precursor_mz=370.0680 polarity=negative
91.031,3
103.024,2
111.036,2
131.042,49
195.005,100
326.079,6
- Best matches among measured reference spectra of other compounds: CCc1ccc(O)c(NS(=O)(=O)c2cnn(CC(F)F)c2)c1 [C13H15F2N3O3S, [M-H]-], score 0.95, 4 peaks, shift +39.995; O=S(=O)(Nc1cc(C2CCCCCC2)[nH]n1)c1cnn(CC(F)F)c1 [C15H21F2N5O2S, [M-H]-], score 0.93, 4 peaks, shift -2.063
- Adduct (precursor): [M-H]-
- Provide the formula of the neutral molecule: C15H15F2N3O4S
- Which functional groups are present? carboxylic acid; aniline nitrogen; sulfonamide; benzene ring; pyrazole
- Write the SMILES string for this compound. O=C(O)C1CCN(S(=O)(=O)c2cnn(CC(F)F)c2)c2ccccc21
- Known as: 1-{[1-(2,2-difluoroethyl)-1H-pyrazol-4-yl]sulfonyl}-1,2,3,4-tetrahydroquinoline-4-carboxylic acid
- Which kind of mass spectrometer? Bruker timsTOF Pro 2
- CE: stepped 20/40/60 eV
- Collision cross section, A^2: 169.3
